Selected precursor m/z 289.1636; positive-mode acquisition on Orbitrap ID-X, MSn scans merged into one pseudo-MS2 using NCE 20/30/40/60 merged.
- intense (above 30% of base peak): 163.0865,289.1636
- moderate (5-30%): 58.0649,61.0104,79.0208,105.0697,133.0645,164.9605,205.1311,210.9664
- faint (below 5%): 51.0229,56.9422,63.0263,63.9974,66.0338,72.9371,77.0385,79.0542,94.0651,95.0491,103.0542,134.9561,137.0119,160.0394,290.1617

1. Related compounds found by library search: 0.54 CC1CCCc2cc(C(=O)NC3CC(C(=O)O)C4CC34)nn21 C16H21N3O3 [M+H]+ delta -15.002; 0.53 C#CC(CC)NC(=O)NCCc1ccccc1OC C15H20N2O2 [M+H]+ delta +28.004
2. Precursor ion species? [M+Na]+
3. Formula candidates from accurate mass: C13H22N4O2 (+0.4 ppm), C8H23ClN8 (+3.6 ppm), C10H23FN4O3 (-3.9 ppm)
4. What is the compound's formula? C13H22N4O2
5. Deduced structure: Cc1nc(C(C)(C)NC(=O)NCC2CCCC2)no1
